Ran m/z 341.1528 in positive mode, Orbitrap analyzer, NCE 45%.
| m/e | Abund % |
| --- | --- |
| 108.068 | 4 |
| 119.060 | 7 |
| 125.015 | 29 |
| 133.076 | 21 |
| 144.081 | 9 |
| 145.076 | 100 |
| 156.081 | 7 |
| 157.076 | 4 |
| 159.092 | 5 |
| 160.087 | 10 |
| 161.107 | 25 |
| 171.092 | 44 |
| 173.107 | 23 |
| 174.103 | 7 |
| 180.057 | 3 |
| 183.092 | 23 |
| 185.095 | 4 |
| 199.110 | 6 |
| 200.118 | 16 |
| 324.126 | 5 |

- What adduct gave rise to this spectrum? [M+H]+
- Which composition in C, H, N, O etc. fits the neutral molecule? C19H21ClN4
- In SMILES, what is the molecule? C1CNCCC12Nc1ccccc1NC2=NCc1cccc(Cl)c1
- What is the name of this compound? Liproxstatin-1
